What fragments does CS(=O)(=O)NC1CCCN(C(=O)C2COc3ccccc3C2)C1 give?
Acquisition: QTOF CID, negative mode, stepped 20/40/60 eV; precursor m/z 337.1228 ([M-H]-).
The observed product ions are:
MEDIUM [5-30%]	259.1454	159.0451	133.0663	131.0498	93.9969	78.9730
TALL [30-100%]	337.1228	177.0702
CCS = 178.4
